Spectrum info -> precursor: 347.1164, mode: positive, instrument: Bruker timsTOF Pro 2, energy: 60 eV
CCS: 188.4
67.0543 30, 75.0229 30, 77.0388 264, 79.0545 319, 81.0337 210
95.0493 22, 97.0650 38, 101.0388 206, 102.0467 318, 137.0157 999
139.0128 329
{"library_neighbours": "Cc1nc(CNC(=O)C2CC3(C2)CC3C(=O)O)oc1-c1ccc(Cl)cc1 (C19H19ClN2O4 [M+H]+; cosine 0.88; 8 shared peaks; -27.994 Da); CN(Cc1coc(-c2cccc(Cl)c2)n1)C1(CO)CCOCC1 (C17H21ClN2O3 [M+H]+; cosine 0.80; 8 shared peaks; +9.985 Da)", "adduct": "[M+H]+", "neutral_mass": "346.1084", "candidate_formulas": "C10H19N8O2PS (+0.6 ppm), C18H19ClN2O3 (+2.0 ppm), C13H17ClF2N6O (-8.4 ppm); 92 CHNOPSFCl formulas within 10 ppm", "formula": "C18H19ClN2O3", "fragments": "97.0650 C6H9O+; 81.0337 C5H5O+; 79.0545 C6H7+; 77.0388 C6H5+; 67.0543 C5H7+", "diagnostic_ions": "77.0388 = phenyl", "rdbe": "10", "groups": "amide; benzene ring; aryl chloride", "smiles": "Cc1nc(CNC(=O)C2CC3CCC2O3)oc1-c1ccc(Cl)cc1", "name": "N-{[5-(4-chlorophenyl)-4-methyl-1,3-oxazol-2-yl]methyl}-7-oxabicyclo[2.2.1]heptane-2-carboxamide"}
